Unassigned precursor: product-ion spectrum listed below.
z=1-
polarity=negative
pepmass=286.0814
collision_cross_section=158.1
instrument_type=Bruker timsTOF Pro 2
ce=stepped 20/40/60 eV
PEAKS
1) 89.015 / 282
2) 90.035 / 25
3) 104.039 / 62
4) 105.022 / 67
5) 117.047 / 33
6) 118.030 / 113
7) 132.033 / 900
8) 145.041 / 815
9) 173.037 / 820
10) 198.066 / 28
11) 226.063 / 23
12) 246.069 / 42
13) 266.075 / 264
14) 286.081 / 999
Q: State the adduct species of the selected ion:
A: [M-H]-
Q: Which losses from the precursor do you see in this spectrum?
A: FH (hydrogen fluoride) to 266.075
Q: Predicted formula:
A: C12H12F3N3O2
Q: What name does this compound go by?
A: 2-(3-cyano-4-methyl-2-oxo-1,2-dihydropyridin-1-yl)-N-methyl-N-(2,2,2-trifluoroethyl)acetamide
Q: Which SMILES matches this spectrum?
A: Cc1ccn(CC(=O)N(C)CC(F)(F)F)c(=O)c1C#N
